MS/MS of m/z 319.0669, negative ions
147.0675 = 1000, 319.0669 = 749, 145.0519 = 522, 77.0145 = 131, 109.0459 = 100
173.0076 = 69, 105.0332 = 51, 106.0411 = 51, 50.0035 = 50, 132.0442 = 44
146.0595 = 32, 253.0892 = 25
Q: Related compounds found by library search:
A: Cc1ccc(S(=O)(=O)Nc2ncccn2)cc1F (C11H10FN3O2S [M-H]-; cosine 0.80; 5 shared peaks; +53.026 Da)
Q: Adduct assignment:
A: [M-H]-
Q: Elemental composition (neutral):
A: C14H13FN4O2S
Q: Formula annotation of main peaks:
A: 173.0076 C7H6FO2S-; 147.0675 C7H7N4-; 145.0519 C7H5N4-; 132.0442 C6H4N4-; 109.0459 C7H6F-
Q: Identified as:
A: 4-FLUORO-3-METHYL-N-{2-METHYL-[1,2,4]TRIAZOLO[1,5-A]PYRIDIN-8-YL}BENZENE-1-SULFONAMIDE
Q: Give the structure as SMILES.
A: Cc1nc2c(NS(=O)(=O)c3ccc(F)c(C)c3)cccn2n1
Q: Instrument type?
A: Orbitrap ID-X, MSn scans merged into one pseudo-MS2
Q: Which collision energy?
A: NCE 20/40/45/60 merged
